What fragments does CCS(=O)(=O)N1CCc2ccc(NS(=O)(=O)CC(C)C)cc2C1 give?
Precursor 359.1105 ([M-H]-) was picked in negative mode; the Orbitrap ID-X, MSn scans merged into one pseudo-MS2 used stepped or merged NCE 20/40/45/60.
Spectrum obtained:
ABUNDANT (above 30% of base peak): 265.1014	63.9624	144.0693	93.0015	359.1103	238.0780
LESS ABUNDANT (5-30%): 145.0771	239.0859	238.0901	116.0507	143.0615	117.0585	208.0311
LOW ABUNDANCE (below 5%): 237.0702	118.0663	64.9702	239.0981	121.0328	209.0389
